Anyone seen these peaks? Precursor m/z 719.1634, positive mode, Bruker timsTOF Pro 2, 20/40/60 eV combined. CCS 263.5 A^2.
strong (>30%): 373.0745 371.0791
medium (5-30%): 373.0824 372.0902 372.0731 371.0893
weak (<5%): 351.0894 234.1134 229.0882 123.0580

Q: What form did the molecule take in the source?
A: [2M+Na]+
Q: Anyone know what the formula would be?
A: C17H17ClN2O4
Q: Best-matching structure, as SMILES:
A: c1cccc(Cl)c1C1C(=O)NCCN1C(=O)C12CC(C(=O)O)(C1)C2
